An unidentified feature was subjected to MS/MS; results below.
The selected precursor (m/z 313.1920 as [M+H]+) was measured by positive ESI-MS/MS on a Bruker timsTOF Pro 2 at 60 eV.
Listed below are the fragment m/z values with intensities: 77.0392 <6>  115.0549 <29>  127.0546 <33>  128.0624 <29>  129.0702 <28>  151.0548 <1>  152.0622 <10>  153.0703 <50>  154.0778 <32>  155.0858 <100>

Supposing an [M+H]+ ion, M works out to 313.1920 - 1.0073 = 312.1847 Da.
Formula: C19H24N2O2, +3.0 ppm, RDBE 9 (one of 26 candidates at 10 ppm).
Fragments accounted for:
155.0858 C12H11+, loss of C7H14N2O2
154.0778 C12H10+, loss of C7H15N2O2
153.0703 C12H9+, loss of C7H16N2O2
152.0622 C12H8+, loss of C7H17N2O2
129.0702 C10H9+, loss of C9H16N2O2
128.0624 C10H8+, loss of C9H17N2O2
127.0546 C10H7+, loss of C9H18N2O2
All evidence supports C19H24N2O2 with the connectivity Cc1ccc2ccccc2c1CN1CCCC(O)(CC(N)=O)C1.
Be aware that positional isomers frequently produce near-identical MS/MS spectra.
